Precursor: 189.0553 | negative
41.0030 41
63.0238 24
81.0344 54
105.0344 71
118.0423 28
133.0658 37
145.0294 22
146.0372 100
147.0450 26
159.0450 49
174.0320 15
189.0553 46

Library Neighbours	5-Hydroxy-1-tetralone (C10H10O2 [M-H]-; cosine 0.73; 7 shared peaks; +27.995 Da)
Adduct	[M-H]-
Candidate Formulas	C9H12F2S (-1.1 ppm), C11H10O3 (-2.2 ppm), C6H11ClN4O (+2.3 ppm), C5H11N4O2P (+3.2 ppm); 5 CHNOPSFCl formulas within 5 ppm
Formula	C11H10O3
Neutral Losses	CH2O (formaldehyde) to 159.0450
Class	Phenylpropanoids and polyketides > Isocoumarins and derivatives
Smiles	Cc1cc2c(C)cc(O)cc2c(=O)o1
Name	7-Hydroxy-3,5-dimethyl-1H-isochromen-1-one
Instrument	Orbitrap ID-X
Collision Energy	60% (normalized)
